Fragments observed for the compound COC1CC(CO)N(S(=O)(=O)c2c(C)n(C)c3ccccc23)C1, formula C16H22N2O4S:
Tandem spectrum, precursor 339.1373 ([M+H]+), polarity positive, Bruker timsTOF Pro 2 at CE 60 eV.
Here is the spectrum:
-----
77.0384 : 6 (C6H5+)
82.0651 : 6 (C5H8N+)
91.0545 : 9
103.0541 : 3
114.0913 : 4 (C6H12NO+)
115.0544 : 11 (C9H7+)
117.0575 : 23
117.0701 : 5
127.0547 : 4 (C10H7+)
128.0520 : 4
130.0653 : 3 (C9H8N+)
131.0729 : 3 (C9H9N+)
132.0811 : 10 (C9H10N+)
142.0654 : 4 (C10H8N+)
143.0730 : 11 (C10H9N+)
144.0445 : 3
144.0808 : 20 (C10H10N+)
145.0524 : 6
159.0681 : 3
160.0762 : 100
-----
CCS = 171.6
